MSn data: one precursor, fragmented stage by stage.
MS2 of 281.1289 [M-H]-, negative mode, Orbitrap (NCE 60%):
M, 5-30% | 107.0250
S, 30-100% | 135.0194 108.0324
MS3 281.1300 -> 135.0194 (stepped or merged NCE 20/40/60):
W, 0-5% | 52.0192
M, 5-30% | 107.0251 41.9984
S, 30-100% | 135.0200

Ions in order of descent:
C17H17N2O2- -(C11H14)-> C6H3N2O2-
Question: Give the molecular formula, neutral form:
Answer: C17H18N2O2
Question: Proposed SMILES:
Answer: COc1ccc(NC(=O)C(c2ccccc2)C2CC2)cn1
